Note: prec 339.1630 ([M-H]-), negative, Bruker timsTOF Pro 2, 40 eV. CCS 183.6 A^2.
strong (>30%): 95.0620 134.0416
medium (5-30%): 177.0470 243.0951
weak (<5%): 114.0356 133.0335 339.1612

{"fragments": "243.0951 C14H12FN2O-; 177.0470 C9H6FN2O-; 134.0416 C8H5FN-; 133.0335 C8H4FN-; 95.0620 C5H7N2-", "formula": "C19H21FN4O", "rdbe": "11", "groups": "amide; benzene ring; indole; pyrrolidine; pyrazole; aryl fluoride", "smiles": "Cc1cc(C)n(CC2CCCN2C(=O)c2cc3cc(F)ccc3[nH]2)n1"}
